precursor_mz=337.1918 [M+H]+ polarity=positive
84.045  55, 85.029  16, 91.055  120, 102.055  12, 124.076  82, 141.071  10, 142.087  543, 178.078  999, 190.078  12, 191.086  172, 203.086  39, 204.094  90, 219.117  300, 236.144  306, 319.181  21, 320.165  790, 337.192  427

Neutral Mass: 336.1838
Formula: C21H24N2O2
Fragments: 320.165 C21H22NO2+, 178.078 C14H10+, 142.087 C7H12NO2+
Diagnostic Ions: 91.055 = benzyl/tropylium
Smiles: NCC(O)CC(=O)NCC1CC2c3ccccc3C1c1ccccc12
Instrument: Bruker timsTOF Pro 2
Collision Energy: 20/40/60 eV combined
Ccs: 186.9
